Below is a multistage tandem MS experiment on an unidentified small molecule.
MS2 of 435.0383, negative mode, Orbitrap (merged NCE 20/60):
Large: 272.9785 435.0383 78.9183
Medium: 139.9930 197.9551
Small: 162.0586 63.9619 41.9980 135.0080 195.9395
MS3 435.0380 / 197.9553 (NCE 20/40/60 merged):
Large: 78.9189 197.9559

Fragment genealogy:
C19H20BrN2O3S-, minus C12H15NO2S gives C7H5BrNO-
Anyone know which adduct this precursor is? [M-H]-. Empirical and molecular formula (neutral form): C19H21BrN2O3S. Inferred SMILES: CN(C1CCCC1)S(=O)(=O)c1ccc(C(=O)Nc2cccc(Br)c2)cc1.
